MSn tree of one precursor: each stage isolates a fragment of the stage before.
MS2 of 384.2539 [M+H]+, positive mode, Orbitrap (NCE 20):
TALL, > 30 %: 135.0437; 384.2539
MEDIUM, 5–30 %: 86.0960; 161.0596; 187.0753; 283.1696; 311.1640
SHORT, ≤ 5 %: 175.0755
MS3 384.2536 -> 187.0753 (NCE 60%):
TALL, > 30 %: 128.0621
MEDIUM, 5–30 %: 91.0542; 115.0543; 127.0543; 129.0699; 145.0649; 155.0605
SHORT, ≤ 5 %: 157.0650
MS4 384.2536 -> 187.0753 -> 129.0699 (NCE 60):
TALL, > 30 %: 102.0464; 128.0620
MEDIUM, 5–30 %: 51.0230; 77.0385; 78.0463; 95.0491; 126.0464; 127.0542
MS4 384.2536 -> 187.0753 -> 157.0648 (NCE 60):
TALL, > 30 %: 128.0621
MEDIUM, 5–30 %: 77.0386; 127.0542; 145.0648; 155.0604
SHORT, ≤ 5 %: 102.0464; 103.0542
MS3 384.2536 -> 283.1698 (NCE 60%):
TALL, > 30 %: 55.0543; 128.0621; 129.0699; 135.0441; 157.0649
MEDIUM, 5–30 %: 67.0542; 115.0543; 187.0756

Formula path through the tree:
C24H34NO3+ -(C12H23NO)-> C12H11O2+ -(C2H2O2)-> C10H9+
C24H34NO3+ -(C12H23NO)-> C12H11O2+ -(CH2O)-> C11H9O+
C24H34NO3+ -(C5H11NO)-> C19H23O2+
1. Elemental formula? C24H33NO3
2. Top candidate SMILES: CC(C)CNC(=O)C=CC=CCCCCCCC=Cc1ccc2c(c1)OCO2
3. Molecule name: guineensine
4. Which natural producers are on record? Piper longum, Piper nigrum and 5 more
